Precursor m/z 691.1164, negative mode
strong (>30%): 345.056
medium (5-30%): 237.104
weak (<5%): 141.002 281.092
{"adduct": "[2M-H]-", "formula": "C16H14N2O5S", "precursor_ion": "C32H27N4O10S2-", "smiles": "O=C1CCc2cc(NS(=O)(=O)c3ccc(C(=O)O)cc3)ccc2N1", "instrument": "Bruker timsTOF Pro 2", "collision_energy": "20/40/60 eV combined", "ccs": "239.6"}
